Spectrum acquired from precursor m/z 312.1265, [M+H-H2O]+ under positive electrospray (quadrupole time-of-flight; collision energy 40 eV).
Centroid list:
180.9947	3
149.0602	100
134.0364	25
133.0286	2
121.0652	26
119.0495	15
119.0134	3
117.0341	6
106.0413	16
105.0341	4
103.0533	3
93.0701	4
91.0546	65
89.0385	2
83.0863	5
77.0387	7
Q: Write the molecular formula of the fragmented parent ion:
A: C15H22NO4S+
Q: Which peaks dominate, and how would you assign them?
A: 149.0602 C9H9O2+, 121.0652 C8H9O+, 91.0546 C7H7+
Q: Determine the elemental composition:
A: C15H23NO5S
Q: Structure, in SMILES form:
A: COC(=O)c1cccc(S(=O)(=O)NC(C)(C)C(C)(C)O)c1C
